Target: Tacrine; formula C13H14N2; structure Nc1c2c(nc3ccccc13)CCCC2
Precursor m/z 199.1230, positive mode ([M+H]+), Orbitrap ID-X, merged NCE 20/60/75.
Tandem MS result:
m/z 116.0493=3 130.0649=2 143.0728=3 [C10H9N+] 144.0806=26 157.0758=2 [C10H9N2+] 158.0836=4 [C10H10N2+] 171.0915=33 [C11H11N2+] 182.0837=3 [C12H10N2+] 183.0915=6 [C12H11N2+] 197.1071=5 199.1228=100 [C13H15N2+]
